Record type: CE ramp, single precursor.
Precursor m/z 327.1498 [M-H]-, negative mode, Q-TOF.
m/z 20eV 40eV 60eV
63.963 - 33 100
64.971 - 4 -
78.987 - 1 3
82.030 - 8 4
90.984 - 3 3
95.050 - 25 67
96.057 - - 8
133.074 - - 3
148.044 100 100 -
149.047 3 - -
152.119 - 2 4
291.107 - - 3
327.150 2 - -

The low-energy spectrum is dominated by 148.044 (C5H10NO2S-), the high-energy spectrum by 63.963 (O2S-).
Can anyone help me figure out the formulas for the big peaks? 148.044 C5H10NO2S-; 95.050 C6H7O-; 63.963 O2S-
Composition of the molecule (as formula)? C14H24N4O3S
2D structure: CCC(C)n1nc(NC(=O)N2CCCS(=O)(=O)CC2)cc1C
